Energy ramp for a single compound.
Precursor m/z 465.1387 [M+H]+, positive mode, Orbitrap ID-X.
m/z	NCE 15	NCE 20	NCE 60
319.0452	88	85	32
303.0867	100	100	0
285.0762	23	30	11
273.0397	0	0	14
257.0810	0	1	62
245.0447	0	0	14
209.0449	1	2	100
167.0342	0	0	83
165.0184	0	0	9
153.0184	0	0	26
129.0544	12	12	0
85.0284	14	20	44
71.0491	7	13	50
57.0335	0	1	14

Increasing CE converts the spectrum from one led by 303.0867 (C16H15O6+) to one led by 209.0449 (C10H9O5+).
fragments: 303.0867 C16H15O6+; 285.0762 C16H13O5+; 273.0397 C14H9O6+; 257.0810 C15H13O4+; 245.0447 C13H9O5+; 209.0449 C10H9O5+; 167.0342 C8H7O4+; 153.0184 C7H5O4+
formula: C22H24O11
class: Organic oxygen compounds > Organooxygen compounds > Carbohydrates and carbohydrate conjugates
smiles: COc1cc(O)c2c(=O)cc(C3(O)C=CC(OC4OC(CO)C(O)C(O)C4O)C=C3)oc2c1
